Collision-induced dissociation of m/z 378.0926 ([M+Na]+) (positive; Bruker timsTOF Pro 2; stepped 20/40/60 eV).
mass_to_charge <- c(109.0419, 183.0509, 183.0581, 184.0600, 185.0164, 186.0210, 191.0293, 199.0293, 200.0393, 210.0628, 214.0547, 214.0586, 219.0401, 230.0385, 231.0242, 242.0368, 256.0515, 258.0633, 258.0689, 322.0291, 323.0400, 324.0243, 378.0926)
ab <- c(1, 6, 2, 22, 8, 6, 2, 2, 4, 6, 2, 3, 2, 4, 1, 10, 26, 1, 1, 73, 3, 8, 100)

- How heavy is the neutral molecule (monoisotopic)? 355.1024
- MolecularFormula: C15H21N3O3S2
- From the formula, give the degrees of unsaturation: 7
- Enter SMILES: c1cccc2c(C(=O)NCCS(=O)(=O)C(C)(C)C)nc(SC)n12
